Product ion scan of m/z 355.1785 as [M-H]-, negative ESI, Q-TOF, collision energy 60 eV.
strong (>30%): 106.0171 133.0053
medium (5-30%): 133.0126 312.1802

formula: C19H24N4O3
fragments: 133.0053 C6HN2O2-; 106.0171 C5H2N2O-
smiles: CN(CC12CC3CC(CC(C3)C1)C2)C(=O)Cn1c(=O)[nH]cc(C#N)c1=O
name: N-[(adamantan-1-yl)methyl]-2-(5-cyano-2,6-dioxo-1,2,3,6-tetrahydropyrimidin-1-yl)-N-methylacetamide
